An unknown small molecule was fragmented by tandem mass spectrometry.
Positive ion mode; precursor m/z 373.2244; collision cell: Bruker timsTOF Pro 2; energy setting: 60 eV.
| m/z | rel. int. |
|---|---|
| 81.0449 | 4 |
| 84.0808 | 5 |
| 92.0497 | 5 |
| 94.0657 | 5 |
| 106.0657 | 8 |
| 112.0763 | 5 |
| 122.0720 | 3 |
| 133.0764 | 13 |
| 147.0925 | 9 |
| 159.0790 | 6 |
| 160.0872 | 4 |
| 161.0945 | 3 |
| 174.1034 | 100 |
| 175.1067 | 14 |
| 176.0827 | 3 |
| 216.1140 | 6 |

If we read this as [M+H]+, the neutral should be 373.2244 - 1.0073 = 372.2171 Da.
Got 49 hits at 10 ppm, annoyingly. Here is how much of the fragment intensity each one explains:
C13H28N10OS +0.8 ppm, 80%
C20H28N4O3 +2.6 ppm, 83%
C13H25FN10O2 +6.8 ppm, 82%
C15H26F2N8O -7.1 ppm, 82%
Preferred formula C20H28N4O3 -- +2.6 ppm, RDBE 9, strongest fragment support.
The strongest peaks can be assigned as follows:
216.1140 C12H14N3O+, loss of C8H15NO2
174.1034 C10H12N3+, loss of C10H17NO3
112.0763 C6H10NO+, loss of C14H19N3O2
106.0657 C7H8N+, loss of C13H21N3O3
94.0657 C6H8N+, loss of C14H21N3O3
92.0497 C6H6N+, loss of C14H23N3O3
84.0808 C5H10N+, loss of C15H19N3O3; tetrahydropyridinium (piperidine type)
Proposed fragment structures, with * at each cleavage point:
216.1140 *C(=O)CCc1c(C)nc2cc(C)nn2c1C
174.1034 *Cc1c(C)nc2cc(C)nn2c1C
84.0808 *C1CCN(*)CC1
What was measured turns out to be CCOC(=O)C1CCN(C(=O)CCc2c(C)nc3cc(C)nn3c2C)CC1, i.e. C20H28N4O3.
